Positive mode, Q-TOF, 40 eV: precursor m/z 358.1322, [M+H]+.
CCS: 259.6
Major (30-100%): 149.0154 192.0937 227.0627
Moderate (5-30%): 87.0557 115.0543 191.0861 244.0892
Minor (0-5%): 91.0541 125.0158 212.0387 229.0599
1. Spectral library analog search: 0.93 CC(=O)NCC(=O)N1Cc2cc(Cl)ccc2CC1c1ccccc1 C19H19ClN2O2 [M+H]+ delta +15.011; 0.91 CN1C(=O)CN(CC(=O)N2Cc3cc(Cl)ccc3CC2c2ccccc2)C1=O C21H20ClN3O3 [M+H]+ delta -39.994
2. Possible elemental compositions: C14H23ClF3N3S (-1.1 ppm), C19H20ClN3O2 (+1.5 ppm), C20H15N5O2 (+6.6 ppm), C16H20FNO7 (+7.1 ppm); 73 CHNOPSFCl formulas within 10 ppm
3. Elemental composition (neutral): C19H20ClN3O2
4. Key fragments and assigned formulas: 227.0627 C15H12Cl+, 192.0937 C15H12+, 149.0154 C9H6Cl+
5. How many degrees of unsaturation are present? 11
6. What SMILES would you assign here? NCC(=O)NCC(=O)N1Cc2cc(Cl)ccc2CC1c1ccccc1
